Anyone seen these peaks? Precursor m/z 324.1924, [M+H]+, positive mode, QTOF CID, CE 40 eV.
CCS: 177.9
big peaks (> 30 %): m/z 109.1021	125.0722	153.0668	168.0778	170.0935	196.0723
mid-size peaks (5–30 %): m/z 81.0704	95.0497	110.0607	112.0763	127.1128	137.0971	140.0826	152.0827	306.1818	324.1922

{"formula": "C16H25N3O4", "smiles": "CC(C)C1OCCCC1C(=O)N1CCC(c2n[nH]c(=O)o2)CC1"}
